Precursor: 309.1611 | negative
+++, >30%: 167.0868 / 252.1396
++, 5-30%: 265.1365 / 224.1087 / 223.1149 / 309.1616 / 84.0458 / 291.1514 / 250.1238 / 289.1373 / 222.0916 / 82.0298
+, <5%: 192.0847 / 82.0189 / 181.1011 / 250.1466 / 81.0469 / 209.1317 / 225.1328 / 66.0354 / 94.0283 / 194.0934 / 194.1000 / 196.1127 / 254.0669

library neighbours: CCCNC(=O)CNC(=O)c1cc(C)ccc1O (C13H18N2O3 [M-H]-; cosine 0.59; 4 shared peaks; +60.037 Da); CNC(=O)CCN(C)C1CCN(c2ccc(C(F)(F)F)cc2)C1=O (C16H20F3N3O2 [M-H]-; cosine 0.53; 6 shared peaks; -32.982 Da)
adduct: [M-H]-
candidate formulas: C11H24ClFN6O (-0.1 ppm), C10H24FN6O2P (+0.4 ppm), C19H22N2O2 (+0.8 ppm), C7H19F5N8 (+10.0 ppm); 26 CHNOPSFCl formulas within 10 ppm
formula: C19H22N2O2
fragments: 265.1365 C17H17N2O-, 252.1396 C17H18NO-, 224.1087 C15H14NO-, 223.1149 C16H15O-, 167.0868 C13H11-
smiles: Cc1cccc(-c2cccc(CNC(=O)C3CC(O)CN3)c2)c1
instrument: Bruker timsTOF Pro 2
collision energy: 40 eV
ccs: 182.9
